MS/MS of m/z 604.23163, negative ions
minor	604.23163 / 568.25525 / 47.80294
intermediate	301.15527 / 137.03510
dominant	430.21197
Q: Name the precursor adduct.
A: [M+Cl]-
Q: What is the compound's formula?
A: C32H35N5O5
Q: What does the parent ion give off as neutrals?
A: ClH (hydrogen chloride) to 568.25525
Q: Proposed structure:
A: COc1ccc(C2(CNC(=O)C(Cc3c[nH]c4ccccc34)NC(=O)Nc3ccc([N+](=O)[O-])cc3)CCCCC2)cc1
Q: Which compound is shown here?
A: ML-18
Q: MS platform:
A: Orbitrap ID-X
Q: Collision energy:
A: NCE 20%
